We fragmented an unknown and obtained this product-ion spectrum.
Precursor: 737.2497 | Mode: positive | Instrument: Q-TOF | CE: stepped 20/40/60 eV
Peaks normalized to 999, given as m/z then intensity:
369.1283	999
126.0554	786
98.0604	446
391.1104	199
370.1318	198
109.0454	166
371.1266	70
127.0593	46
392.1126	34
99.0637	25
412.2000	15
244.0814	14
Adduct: [2M+H]+. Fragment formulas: 126.0554 C6H8NO2+, 98.0604 C5H8NO+. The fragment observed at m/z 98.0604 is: C5H8NO+. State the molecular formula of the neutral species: C17H21FN2O4S. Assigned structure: O=C1CCCN1CC(=O)N(Cc1ccccc1F)C1CCS(=O)(=O)C1.
